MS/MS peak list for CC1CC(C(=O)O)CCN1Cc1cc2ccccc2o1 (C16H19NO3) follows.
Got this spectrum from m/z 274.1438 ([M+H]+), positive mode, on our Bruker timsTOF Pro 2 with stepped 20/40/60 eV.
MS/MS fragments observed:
peak_mz  int  annotation
77.039  12  C6H5+
103.055  8  C8H7+
131.050  100  C9H7O+
274.144  3  C16H20NO3+
Ion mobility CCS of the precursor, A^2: 164.1
